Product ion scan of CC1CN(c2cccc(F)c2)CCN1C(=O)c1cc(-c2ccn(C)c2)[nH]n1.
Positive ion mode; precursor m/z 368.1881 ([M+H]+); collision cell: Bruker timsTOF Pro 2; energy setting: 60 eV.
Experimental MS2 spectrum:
118.0656:100[C8H8N+] 119.0611:82 174.0670:36[C9H8N3O+] 117.0578:25 91.0543:18 94.0653:11[C6H8N+] 173.0829:11 92.0498:8[C6H6N+] 81.0572:5 77.0385:5[C6H5+] 78.0337:3[C5H4N+] 89.0386:3[C7H5+] 152.0880:2[C9H11FN+] 65.0390:2[C5H5+] 146.0709:2[C8H8N3+]
CCS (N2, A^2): 195.3
